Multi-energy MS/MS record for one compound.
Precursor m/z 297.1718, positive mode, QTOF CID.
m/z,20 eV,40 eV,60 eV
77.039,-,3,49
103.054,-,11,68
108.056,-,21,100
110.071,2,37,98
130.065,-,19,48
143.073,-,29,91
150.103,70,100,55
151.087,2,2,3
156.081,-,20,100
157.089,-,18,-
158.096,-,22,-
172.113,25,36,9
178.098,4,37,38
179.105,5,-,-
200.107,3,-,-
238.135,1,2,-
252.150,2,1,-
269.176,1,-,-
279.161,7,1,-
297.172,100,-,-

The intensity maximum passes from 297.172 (C17H21N4O+) at low energy to 108.056 (C5H6N3+) at high energy.
Question: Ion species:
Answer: [M+H-CH3OH]+
Question: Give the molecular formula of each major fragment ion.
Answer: 178.098 C9H12N3O+, 172.113 C12H14N+, 158.096 C11H12N+, 157.089 C11H11N+, 156.081 C11H10N+, 150.103 C8H12N3+, 143.073 C10H9N+, 130.065 C9H8N+
Question: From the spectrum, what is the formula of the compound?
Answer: C18H24N4O2
Question: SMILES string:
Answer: COC(C)c1cccc(NC2CCCN(c3cnn(C)c3)C2=O)c1
